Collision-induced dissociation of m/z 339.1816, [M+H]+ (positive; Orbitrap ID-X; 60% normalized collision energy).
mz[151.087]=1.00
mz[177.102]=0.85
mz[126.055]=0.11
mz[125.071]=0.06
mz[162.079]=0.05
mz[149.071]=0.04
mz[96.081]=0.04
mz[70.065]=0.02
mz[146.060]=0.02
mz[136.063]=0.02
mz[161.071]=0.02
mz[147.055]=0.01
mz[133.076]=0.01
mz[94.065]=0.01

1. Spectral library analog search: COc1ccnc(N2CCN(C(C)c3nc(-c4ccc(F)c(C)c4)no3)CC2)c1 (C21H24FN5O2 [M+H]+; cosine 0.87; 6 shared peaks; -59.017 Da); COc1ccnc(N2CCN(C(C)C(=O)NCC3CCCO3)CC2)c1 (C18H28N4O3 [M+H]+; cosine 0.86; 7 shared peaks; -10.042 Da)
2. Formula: C19H22N4O2
3. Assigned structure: COc1ccnc(N2CCN(C(C)c3nc4ccccc4o3)CC2)c1
